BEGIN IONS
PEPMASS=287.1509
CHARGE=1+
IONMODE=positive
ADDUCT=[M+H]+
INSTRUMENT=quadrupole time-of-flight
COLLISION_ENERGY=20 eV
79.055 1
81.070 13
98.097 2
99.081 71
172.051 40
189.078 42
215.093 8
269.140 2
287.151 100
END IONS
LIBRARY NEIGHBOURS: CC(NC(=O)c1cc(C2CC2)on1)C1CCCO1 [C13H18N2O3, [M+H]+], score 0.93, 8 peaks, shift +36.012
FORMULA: C15H18N4O2
RDBE: 9
SMILES: CC(NC(=O)c1cnn(-c2ccccc2)n1)C1CCCO1
